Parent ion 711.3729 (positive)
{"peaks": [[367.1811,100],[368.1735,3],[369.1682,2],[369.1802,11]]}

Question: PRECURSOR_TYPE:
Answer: [2M+Na]+
Question: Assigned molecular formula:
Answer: C20H28N2OS
Question: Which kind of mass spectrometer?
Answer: Bruker timsTOF Pro 2
Question: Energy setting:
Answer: 60 eV
Question: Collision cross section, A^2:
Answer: 274.9
